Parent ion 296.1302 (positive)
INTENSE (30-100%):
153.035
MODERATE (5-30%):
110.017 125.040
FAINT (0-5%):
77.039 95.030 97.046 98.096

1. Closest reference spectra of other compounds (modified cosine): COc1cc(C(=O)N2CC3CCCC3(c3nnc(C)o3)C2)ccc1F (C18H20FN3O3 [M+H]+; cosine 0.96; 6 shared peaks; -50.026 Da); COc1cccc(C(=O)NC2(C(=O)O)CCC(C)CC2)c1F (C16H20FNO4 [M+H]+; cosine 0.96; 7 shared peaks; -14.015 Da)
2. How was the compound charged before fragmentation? [M+H]+
3. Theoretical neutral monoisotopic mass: 295.1220
4. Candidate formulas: C15H18FNO4 (+3.2 ppm), C11H23ClN3O2P (+4.3 ppm), C9H19FN5O3P (+6.7 ppm); 26 CHNOPSFCl formulas within 10 ppm
5. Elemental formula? C15H18FNO4
6. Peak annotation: 153.035 C8H6FO2+; 125.040 C7H6FO+; 110.017 C6H3FO+; 98.096 C6H12N+; 95.030 C6H4F+
7. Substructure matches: carboxylic acid, amide, methoxy, benzene ring, aryl fluoride
8. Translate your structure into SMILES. COc1cccc(C(=O)NC2(C(=O)O)CCCCC2)c1F
9. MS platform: Bruker timsTOF Pro 2
10. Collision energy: 40 eV
11. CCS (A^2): 164.0
